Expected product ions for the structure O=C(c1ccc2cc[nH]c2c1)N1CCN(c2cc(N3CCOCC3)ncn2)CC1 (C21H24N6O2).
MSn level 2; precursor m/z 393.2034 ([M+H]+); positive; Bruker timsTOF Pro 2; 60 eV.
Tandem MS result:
89.0394 8
116.0501 93 C8H6N+
144.0452 100 C9H6NO+
163.0987 2 C8H11N4+
207.1248 7 C10H15N4O+
213.1029 7 C13H13N2O+
250.1669 2 C12H20N5O+
